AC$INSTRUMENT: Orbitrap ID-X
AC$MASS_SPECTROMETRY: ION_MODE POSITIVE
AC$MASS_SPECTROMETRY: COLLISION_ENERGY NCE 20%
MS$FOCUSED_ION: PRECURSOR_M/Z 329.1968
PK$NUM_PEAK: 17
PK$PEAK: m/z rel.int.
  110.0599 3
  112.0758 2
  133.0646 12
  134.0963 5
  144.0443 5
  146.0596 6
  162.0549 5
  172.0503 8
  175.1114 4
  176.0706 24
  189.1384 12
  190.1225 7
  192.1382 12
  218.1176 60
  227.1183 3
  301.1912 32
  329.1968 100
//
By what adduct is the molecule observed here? [M+H]+
Formula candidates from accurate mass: C18H32OS2 (+0.2 ppm), C18H24N4O2 (-1.2 ppm), C9H26FN8O2P (-1.6 ppm), C11H21FN10O (+3.5 ppm), C15H25FN4O3 (-4.7 ppm); 17 CHNOPSFCl formulas within 5 ppm
Based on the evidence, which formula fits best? C18H24N4O2
Proposed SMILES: CCCOc1ccc2c(c1)CCN(C(=O)Cc1cn(CC)nn1)C2
